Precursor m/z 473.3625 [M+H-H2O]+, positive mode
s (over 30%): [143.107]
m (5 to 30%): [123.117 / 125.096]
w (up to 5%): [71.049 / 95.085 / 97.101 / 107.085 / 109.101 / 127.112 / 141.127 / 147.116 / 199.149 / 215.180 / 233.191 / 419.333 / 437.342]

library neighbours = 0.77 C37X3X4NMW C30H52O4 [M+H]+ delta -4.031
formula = C30H50O5
class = Prenol lipids / Terpene glycosides
np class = Terpenoids / Triterpenoids
name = Cycloastragenol
smiles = CC(C)(O)C1CCC(C)(C2C(O)CC3(C)C4CC(O)C5C(C)(C)C(O)CCC56CC46CCC23C)O1
instrument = Orbitrap ID-X
collision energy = NCE 20%
